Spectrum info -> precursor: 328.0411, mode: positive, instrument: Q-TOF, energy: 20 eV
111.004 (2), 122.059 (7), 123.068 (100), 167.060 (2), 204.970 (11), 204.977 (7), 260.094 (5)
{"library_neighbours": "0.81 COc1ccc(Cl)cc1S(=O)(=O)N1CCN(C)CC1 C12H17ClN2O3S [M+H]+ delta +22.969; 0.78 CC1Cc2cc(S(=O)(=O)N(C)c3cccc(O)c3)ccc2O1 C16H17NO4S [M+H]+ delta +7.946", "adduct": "[M+H]+", "neutral_mass": "327.0332", "formula": "C14H14ClNO4S", "smiles": "COc1ccc(S(=O)(=O)Nc2c(C)cccc2O)cc1Cl"}
